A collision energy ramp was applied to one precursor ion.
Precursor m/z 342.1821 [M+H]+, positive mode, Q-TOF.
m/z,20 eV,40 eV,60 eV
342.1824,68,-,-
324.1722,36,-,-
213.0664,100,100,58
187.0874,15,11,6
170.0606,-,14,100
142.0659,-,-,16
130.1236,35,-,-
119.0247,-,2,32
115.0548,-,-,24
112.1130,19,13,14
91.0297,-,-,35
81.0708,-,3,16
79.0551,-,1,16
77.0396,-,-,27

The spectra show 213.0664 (C12H9N2O2+) as the strongest signal at low energy, with 170.0606 (C11H8NO+) taking its place at high energy.
For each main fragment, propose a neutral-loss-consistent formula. 324.1722 C19H22N3O2+, 213.0664 C12H9N2O2+, 187.0874 C11H11N2O+, 170.0606 C11H8NO+, 142.0659 C10H8N+, 130.1236 C7H16NO+, 119.0247 C6H3N2O+, 112.1130 C7H14N+
Molecular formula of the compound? C19H23N3O3
2D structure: CN(CC1(O)CCCC1)C(=O)Nc1cccc(Oc2ccccc2)n1
Title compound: 3-[(1-hydroxycyclopentyl)methyl]-3-methyl-1-(6-phenoxypyridin-2-yl)urea
